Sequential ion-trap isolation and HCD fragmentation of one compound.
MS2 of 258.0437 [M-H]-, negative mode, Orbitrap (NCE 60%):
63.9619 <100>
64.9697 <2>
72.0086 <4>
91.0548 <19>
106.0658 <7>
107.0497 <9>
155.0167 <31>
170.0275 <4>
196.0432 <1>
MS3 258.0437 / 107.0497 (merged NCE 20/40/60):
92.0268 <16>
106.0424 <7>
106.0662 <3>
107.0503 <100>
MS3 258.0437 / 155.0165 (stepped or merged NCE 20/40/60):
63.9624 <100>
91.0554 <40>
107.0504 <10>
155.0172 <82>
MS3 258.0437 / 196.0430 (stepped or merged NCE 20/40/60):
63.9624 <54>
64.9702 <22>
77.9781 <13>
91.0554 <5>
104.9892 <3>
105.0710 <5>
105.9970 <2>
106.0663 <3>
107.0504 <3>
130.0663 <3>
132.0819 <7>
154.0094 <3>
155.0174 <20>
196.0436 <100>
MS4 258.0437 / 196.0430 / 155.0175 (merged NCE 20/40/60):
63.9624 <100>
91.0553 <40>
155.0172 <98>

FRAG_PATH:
C10H12NO5S-, minus C3H5NO3 gives C7H7O2S-
C10H12NO5S-, minus CH2O3 gives C9H10NO2S-, minus C2H3N gives C7H7O2S-
Chemical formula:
C10H13NO5S
Give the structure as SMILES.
Cc1cccc(S(=O)(=O)NC(CO)C(=O)O)c1
